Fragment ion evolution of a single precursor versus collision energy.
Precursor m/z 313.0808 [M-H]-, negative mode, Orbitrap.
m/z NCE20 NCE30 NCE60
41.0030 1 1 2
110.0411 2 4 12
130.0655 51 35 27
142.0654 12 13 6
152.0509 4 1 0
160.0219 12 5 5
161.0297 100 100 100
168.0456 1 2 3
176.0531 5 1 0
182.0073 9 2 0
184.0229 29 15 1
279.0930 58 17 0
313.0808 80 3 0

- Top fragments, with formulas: 184.0229 C11H6NS-, 161.0297 C9H7NS-, 160.0219 C9H6NS-, 130.0655 C9H8N-, 110.0411 C6H5FN-
- Formula: C17H15FN2OS
- Structure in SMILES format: Cc1[nH]c2ccccc2c1SCC(=O)Nc1ccc(F)cc1
